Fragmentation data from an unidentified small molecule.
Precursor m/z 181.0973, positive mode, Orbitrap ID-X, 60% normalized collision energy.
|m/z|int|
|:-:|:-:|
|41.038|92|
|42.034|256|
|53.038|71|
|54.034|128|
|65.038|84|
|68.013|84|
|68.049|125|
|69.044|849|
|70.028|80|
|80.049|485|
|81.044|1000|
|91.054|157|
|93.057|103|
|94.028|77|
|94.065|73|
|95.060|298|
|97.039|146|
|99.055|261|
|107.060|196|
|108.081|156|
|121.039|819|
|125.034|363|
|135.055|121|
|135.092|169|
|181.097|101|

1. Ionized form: [M+H]+
2. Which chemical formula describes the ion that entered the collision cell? C9H13N2O2+
3. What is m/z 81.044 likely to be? C4H5N2+
4. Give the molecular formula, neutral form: C9H12N2O2
5. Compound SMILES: CC1CCn2ncc(C(=O)O)c2C1
6. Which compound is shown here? 5-methyl-4H,5H,6H,7H-pyrazolo[1,5-a]pyridine-3-carboxylic acid
